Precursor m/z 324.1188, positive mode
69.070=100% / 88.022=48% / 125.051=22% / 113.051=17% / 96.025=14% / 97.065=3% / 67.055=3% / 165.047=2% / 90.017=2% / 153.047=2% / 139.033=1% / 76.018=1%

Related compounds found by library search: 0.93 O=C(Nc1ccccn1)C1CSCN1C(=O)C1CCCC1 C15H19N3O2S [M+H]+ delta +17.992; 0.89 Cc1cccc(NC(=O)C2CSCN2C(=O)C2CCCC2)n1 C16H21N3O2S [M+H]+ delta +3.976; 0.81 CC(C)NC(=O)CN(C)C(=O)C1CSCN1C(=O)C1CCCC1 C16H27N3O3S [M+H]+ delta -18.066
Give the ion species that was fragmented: [M+H]+
Proposed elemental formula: C15H18FN3O2S
Main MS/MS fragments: 125.051 C6H6FN2+; 88.022 C3H6NS+; 69.070 C5H9+
State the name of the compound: 3-cyclopentanecarbonyl-N-(5-fluoropyridin-2-yl)-1,3-thiazolidine-4-carboxamide
Connectivity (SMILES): O=C(Nc1ccc(F)cn1)C1CSCN1C(=O)C1CCCC1
Which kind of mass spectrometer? Bruker timsTOF Pro 2
CE: 60 eV
CCS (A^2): 174.2
